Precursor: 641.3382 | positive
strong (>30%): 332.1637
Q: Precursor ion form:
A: [2M+Na]+
Q: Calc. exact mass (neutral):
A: 309.1740
Q: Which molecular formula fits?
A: C17H24FNO3
Q: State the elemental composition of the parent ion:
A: C34H48F2N2NaO6+
Q: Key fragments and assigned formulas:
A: 332.1637 C17H24FNNaO3+
Q: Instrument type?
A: Bruker timsTOF Pro 2
Q: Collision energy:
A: 40 eV
Q: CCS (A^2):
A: 249.8
